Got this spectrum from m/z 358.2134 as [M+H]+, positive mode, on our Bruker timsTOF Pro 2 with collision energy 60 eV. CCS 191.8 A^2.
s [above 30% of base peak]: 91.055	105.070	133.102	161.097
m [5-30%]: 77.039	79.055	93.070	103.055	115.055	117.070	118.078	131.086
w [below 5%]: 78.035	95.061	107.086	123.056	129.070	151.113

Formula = C20H27N3O3
Groups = amide; benzene ring
Smiles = CCc1noc(C2(NC(=O)c3cccc(C(C)(C)C)c3)CCOCC2)n1
